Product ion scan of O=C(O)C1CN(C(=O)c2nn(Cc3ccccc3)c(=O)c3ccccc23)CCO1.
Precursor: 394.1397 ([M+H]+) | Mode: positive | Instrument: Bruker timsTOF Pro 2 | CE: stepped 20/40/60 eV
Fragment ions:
STRONG: 263.082 [C16H11N2O2+], 91.055 [C7H7+], 394.140 [C21H20N3O5+], 130.029 [C8H4NO+] | MEDIUM: 281.093, 348.135 [C20H18N3O3+], 235.087 [C15H11N2O+], 102.035 | WEAK: 178.078
Collision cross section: 185.9
